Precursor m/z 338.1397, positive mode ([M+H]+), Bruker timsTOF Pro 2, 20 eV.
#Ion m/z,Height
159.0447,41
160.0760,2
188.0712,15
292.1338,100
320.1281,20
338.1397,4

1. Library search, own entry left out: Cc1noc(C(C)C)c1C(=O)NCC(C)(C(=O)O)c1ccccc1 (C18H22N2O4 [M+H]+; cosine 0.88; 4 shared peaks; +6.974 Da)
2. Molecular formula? C20H19NO4
3. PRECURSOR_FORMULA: C20H20NO4+
4. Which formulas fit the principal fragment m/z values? 320.1281 C20H18NO3+; 292.1338 C19H18NO2+; 159.0447 C10H7O2+
5. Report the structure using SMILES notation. Cc1c(C(=O)NCC(C)(C(=O)O)c2ccccc2)oc2ccccc12
